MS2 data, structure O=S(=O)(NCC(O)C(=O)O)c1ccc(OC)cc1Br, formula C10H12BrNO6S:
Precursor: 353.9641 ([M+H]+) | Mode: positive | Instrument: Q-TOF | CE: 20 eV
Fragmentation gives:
above 30% of base peak: 248.9225 [C7H6BrO3S+],307.9607 [C9H11BrNO4S+] | 5-30%: 88.0399 [C3H6NO2+],184.9596 [C7H6BrO+],200.9543,353.9670 [C10H13BrNO6S+] | below 5%: 186.9730
CCS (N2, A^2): 162.9
